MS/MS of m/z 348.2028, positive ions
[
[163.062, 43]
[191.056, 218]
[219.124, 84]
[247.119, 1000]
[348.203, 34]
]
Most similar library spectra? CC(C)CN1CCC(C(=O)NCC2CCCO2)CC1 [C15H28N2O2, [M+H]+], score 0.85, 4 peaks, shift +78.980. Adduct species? [M+H]+. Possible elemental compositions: C17H25N5O3 (-0.6 ppm), C14H29ClF3N3O (+1.1 ppm), C11H26N9O2P (+2.3 ppm), C16H29NO7 (+3.2 ppm), C17H28ClF2N3 (+4.4 ppm); 13 CHNOPSFCl formulas within 5 ppm. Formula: C17H25N5O3. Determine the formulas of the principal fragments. 247.119 C12H15N4O2+; 219.124 C11H15N4O+; 191.056 C8H7N4O2+; 163.062 C7H7N4O+. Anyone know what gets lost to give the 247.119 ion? C5H11NO. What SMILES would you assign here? Cc1nn(CC(=O)NCC2CCCO2)c(=O)c2c1cnn2C(C)(C)C. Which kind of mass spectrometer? Orbitrap ID-X. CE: 20% (normalized).
